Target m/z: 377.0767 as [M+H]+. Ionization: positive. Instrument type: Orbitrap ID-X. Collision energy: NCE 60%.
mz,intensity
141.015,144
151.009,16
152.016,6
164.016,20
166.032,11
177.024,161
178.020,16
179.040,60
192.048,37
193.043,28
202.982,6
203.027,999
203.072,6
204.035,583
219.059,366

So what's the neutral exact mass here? 376.0693
Formula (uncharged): C18H14F2N2O3S
Enter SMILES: COc1cccc2sc(N3CC(OC(=O)c4c(F)cccc4F)C3)nc12
